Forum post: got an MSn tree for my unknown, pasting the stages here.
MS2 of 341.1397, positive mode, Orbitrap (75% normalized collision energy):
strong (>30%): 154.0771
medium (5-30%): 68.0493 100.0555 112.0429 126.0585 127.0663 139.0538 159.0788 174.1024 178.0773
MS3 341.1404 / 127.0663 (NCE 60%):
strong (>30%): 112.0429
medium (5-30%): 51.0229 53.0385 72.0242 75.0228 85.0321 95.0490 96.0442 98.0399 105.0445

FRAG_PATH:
C18H18FN4O2+, minus C12H10N2O2 gives C6H8FN2+
Which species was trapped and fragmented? [M+H]+. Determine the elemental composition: C18H17FN4O2. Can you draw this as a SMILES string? CCc1ncnc(N2CC3C(=O)N(c4ccccc4)C(=O)C3C2)c1F.
